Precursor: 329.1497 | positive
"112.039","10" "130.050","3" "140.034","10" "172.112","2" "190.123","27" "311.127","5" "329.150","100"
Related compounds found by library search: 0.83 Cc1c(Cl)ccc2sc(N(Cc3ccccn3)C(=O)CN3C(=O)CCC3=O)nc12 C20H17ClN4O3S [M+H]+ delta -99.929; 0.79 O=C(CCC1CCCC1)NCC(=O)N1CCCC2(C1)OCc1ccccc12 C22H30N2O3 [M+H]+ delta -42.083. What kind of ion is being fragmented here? [M+H]+. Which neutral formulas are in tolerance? C18H20N2O4 (+0.4 ppm), C13H23F3N2O2S (-2.5 ppm), C15H27ClF2OS (-4.6 ppm), C12H29N2O2PS2 (+4.9 ppm); 25 CHNOPSFCl formulas within 5 ppm. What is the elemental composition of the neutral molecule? C18H20N2O4. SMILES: CC1=CC(C)(C)Nc2ccc(OC(=O)CN3C(=O)CCC3=O)cc21. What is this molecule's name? (2,2,4-trimethyl-1H-quinolin-6-yl) 2-(2,5-dioxopyrrolidin-1-yl)acetate. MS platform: Orbitrap ID-X. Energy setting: NCE 20%.
